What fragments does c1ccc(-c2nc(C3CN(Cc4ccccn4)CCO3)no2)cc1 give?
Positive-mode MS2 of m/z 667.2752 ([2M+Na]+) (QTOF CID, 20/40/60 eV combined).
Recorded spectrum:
dominant	345.133 [C18H18N4NaO2+]
intermediate	177.101 [C10H13N2O+]
minor	199.085 [C10H12N2NaO+]
